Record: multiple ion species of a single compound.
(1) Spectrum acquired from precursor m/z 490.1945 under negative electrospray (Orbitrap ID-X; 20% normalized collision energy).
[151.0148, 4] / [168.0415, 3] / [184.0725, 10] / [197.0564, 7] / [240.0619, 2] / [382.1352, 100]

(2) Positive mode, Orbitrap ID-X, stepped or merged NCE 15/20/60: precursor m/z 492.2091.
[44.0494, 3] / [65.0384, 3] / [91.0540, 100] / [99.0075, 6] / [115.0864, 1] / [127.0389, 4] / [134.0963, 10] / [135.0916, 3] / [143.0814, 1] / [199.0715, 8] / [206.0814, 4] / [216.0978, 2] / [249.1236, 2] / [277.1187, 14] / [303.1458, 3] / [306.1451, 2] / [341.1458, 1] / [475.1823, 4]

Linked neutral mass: 491.2018 from 490.1945 as [M-H]-, 491.2018 from 492.2091 as [M+H]+
MolecularFormula:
C22H29N5O8
Key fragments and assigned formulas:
from the [M+H]+ precursor, 277.1187 C14H17N2O4+; 199.0715 C8H11N2O4+; 134.0963 C9H12N+; 99.0075 C4H3O3+; 91.0540 C7H7+
Any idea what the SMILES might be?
CCOC(=O)C=CC(=O)N(CC(N)=O)NC(=O)C(C)NC(=O)C(C)NC(=O)OCc1ccccc1
